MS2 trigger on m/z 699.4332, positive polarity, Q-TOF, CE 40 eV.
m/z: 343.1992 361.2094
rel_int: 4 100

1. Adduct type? [2M+Na]+
2. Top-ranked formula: C18H30N2O4
